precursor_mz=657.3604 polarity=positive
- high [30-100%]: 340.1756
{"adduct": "[2M+Na]+", "formula": "C16H23N5O2", "fragments": "340.1756 C16H23N5NaO2+", "instrument": "Bruker timsTOF Pro 2", "collision_energy": "20 eV", "ccs": "262.9"}
